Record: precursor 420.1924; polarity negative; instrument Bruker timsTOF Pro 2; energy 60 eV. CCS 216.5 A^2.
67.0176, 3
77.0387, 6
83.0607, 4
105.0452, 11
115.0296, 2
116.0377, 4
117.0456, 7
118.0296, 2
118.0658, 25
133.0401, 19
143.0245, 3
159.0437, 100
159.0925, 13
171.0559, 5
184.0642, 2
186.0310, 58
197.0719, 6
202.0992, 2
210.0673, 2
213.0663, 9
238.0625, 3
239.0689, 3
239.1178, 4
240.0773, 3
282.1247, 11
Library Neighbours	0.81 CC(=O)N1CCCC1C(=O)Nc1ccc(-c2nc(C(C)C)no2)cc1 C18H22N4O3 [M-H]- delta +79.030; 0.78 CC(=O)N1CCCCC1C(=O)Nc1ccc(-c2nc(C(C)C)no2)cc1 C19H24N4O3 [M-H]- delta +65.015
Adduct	[M-H]-
Formula	C24H27N3O4
Fragments	282.1247 C16H16N3O2-; 213.0663 C12H9N2O2-; 186.0310 C9H4N3O2-; 159.0925 C10H11N2-; 159.0437 C10H7O2-; 118.0658 C8H8N-; 117.0456 C7H5N2-; 77.0387 C6H5-
Smiles	CC(C)c1noc(-c2ccc(NC(=O)C3(OCc4ccccc4)CCOCC3)cc2)n1
